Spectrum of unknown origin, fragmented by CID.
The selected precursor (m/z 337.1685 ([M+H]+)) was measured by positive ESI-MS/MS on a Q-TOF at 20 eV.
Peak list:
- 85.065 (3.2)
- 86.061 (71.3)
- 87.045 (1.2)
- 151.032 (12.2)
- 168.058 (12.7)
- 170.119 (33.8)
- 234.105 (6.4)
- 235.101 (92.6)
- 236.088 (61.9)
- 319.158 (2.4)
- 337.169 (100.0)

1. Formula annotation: C18H25ClN2O2
2. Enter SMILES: CC(C)(C)C(=O)NCCCC(=O)NC1CC1c1ccccc1Cl
